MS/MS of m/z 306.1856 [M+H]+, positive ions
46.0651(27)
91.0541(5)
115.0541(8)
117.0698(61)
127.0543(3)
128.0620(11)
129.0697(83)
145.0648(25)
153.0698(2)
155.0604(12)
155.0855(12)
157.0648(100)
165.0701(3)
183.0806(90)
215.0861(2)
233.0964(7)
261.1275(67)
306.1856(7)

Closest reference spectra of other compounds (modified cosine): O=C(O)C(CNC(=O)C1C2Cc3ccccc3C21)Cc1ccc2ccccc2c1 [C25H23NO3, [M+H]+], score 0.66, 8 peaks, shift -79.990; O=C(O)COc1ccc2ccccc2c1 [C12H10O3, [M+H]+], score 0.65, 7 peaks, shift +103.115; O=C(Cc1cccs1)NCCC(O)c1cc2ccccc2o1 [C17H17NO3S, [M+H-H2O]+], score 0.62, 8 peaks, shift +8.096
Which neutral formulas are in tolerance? C13H25ClFN5 (+0.2 ppm), C21H23NO (+1.2 ppm), C13H24F5NO (+1.7 ppm), C13H27N3O3S (+3.3 ppm), C11H24FN7S (-4.8 ppm); 8 CHNOPSFCl formulas within 5 ppm
What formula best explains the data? C21H23NO
Ion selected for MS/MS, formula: C21H24NO+
State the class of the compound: Benzenoids > Naphthalenes
Putative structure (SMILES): CN(C)C(CCOc1cccc2ccccc12)c1ccccc1
Compound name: Dapoxetine
Instrument: Orbitrap ID-X
Which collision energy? merged NCE 20/30/60
